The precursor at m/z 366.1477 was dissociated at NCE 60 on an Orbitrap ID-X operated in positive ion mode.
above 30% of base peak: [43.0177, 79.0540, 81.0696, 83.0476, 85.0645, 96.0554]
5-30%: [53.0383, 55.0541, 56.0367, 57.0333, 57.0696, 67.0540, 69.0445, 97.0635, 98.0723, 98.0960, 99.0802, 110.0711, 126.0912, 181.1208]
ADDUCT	[M+H]+
FORMULA	C17H23N3O4S
SMILES	C1(Cn2cc(NS(=O)(=O)CCOc3ccccc3)cn2)CCCCO1
